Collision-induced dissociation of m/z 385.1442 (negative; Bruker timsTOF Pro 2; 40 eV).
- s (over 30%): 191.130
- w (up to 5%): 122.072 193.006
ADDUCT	[M-H]-
NEUTRAL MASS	386.1510
FORMULA	C20H23ClN4O2
PRECURSOR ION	C20H22ClN4O2-
FRAGMENTS	191.130 C10H15N4-
SMILES	O=C(Cc1cc(Cl)cc2c1OCC2)N1CCCC(c2n[nH]c(C3CC3)n2)C1
